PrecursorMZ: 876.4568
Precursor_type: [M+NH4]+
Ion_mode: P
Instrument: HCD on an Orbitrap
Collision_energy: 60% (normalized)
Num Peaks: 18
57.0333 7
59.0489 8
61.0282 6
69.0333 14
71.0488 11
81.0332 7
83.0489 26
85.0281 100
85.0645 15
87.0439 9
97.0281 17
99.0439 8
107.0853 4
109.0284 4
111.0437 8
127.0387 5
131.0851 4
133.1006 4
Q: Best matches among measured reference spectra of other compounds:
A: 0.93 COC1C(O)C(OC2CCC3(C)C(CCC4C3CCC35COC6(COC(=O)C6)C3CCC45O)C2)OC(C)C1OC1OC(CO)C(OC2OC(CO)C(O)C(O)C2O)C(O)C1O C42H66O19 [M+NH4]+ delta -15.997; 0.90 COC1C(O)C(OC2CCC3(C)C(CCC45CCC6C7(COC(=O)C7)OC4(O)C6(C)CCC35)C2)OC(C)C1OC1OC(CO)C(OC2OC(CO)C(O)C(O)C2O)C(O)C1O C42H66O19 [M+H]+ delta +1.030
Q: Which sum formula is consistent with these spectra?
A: C42H66O18
Q: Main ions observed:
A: 97.0281 C5H5O2+; 85.0281 C4H5O2+; 83.0489 C5H7O+
Q: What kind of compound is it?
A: Lipids and lipid-like molecules > Steroids and steroid derivatives > Steroid lactones
Q: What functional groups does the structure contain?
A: lactone, alcohol, methoxy, glycoside, steroid-type tetracycle
Q: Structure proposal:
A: COC1C(O)C(OC2CCC3(C)C(CCC4C3CCC3(C)C(C5=CC(=O)OC5)CCC43O)C2)OC(C)C1OC1OC(COC2OC(CO)C(O)C(O)C2O)C(O)C(O)C1O
Q: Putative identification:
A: Thevetin B
Q: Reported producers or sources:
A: Thevetia peruviana, Thevetia neriifolia, Cerbera manghas and others
